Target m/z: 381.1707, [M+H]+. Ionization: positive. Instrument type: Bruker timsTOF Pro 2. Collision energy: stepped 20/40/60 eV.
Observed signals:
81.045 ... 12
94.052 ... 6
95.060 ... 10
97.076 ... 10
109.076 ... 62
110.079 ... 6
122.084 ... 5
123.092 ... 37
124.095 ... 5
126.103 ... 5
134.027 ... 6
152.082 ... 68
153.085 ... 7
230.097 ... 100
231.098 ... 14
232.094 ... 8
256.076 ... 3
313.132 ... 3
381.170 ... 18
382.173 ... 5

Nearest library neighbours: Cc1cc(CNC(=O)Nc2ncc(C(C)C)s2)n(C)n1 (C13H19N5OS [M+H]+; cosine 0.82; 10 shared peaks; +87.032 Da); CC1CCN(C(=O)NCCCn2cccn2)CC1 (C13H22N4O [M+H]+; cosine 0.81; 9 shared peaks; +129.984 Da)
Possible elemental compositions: C16H24N6O3S (+1.0 ppm), C16H22ClFN8 (-1.5 ppm), C15H27Cl2FN6 (-6.3 ppm), C19H26FN2O3P (-8.1 ppm); 100 CHNOPSFCl formulas within 10 ppm
Which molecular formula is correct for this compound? C16H24N6O3S
Annotated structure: C1CS(=O)(=O)CC(c2cnn(CC)c2)N1C(=O)NCCCn1cccn1
Compound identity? 3-(1-ethyl-1H-pyrazol-4-yl)-1,1-dioxo-N-[3-(1H-pyrazol-1-yl)propyl]-1lambda6-thiomorpholine-4-carboxamide
